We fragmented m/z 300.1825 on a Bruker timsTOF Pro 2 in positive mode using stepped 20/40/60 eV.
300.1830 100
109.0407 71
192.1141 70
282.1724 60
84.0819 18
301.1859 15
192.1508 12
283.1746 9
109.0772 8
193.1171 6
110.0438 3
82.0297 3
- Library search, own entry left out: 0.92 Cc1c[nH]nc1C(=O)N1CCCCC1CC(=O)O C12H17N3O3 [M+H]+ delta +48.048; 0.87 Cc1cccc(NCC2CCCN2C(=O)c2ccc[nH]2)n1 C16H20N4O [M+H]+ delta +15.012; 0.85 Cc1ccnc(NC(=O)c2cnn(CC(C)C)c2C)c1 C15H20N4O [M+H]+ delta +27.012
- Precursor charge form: [M+H]+
- What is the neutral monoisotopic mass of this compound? 299.1746
- From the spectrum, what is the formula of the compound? C16H21N5O
- Main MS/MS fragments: 282.1724 C16H20N5+; 192.1141 C10H14N3O+; 109.0407 C5H5N2O+
- Structure, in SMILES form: Cc1cccc(NCC2CCCN2C(=O)c2cn[nH]c2C)n1
